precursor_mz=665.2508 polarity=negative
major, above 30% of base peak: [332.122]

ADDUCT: [2M-H]-
FORMULA: C17H17F2N3O2
INSTRUMENT: Bruker timsTOF Pro 2
COLLISION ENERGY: 40 eV
CCS: 236.4
